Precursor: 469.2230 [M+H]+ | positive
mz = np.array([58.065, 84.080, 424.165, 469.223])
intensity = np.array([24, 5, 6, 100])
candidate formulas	C24H32F3N2O2P (+0.8 ppm), C28H28N4O3 (-0.9 ppm), C12H31ClF2N10O5 (+4.6 ppm), C22H32F4O6 (+4.7 ppm), C22H41ClO4S2 (+4.8 ppm); 97 CHNOPSFCl formulas within 5 ppm
formula	C28H28N4O3
fragments	424.165 C26H22N3O3+, 58.065 C3H8N+
neutral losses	C2H7N (dimethylamine or ethylamine) to 424.165
rdbe	17
class	Phenylpropanoids and polyketides > Macrolactams
smiles	CN(C)CC1CCn2cc(c3ccccc32)C2=C(C(=O)NC2=O)c2cn(c3ccccc23)CCO1
name	Ruboxistaurin
instrument	Orbitrap ID-X
collision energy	NCE 20
